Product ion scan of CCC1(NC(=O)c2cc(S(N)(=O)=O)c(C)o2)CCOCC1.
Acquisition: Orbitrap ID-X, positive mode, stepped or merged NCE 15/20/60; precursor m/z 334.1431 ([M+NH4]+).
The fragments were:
54.0336[4], 66.0335[6], 68.0491[7], 81.0443[11], 83.0600[29], 93.0443[6], 95.0600[14], 104.0491[4], 108.0552[7], 110.0708[16], 123.0548[10], 138.0658[12], 155.0599[11], 170.0710[18], 197.0818[6], 199.0974[4], 252.0879[20], 291.1353[11], 306.1463[100]
